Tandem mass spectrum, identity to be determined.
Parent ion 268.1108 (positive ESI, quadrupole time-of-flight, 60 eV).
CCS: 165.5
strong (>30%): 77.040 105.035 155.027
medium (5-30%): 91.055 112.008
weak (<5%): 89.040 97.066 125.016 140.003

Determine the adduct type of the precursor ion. [M+H]+. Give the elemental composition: C14H18ClNO2. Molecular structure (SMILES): O=C(NCc1ccc(OC)c(Cl)c1)C1CC1(C)C. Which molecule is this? (1S)-N-[(3-chloro-4-methoxyphenyl)methyl]-2,2-dimethylcyclopropane-1-carboxamide.
